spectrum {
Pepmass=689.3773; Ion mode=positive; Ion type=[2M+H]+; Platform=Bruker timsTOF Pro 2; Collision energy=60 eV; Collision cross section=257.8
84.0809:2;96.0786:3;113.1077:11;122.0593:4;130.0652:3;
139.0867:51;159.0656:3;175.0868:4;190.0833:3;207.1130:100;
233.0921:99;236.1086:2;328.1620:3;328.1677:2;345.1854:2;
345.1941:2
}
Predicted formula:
C18H24N4O3
Note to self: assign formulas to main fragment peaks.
233.0921 C12H13N2O3+, 207.1130 C11H15N2O2+, 139.0867 C7H11N2O+
Elucidated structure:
COC(=O)c1ccc(CNC(=O)NCC23CC(CN2)C3)nc1C1CC1
